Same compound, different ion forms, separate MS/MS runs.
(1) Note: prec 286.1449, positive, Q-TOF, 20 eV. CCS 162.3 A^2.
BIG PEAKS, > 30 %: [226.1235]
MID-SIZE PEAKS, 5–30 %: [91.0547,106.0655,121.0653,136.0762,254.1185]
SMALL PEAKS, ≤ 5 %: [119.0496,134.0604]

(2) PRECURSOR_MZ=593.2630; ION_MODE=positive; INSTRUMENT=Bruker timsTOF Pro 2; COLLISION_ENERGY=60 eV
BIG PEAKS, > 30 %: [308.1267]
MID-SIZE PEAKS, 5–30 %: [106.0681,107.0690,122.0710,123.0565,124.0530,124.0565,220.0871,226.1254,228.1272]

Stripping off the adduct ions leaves 285.1376 from 286.1449 as [M+H]+; 285.1369 from 593.2630 as [2M+Na]+.
formula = C17H19NO3
fragments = from the [2M+Na]+ precursor, 308.1267 C17H19NNaO3+; 220.0871 C16H12O+
smiles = COC(C(=O)NCCc1ccccc1O)c1ccccc1
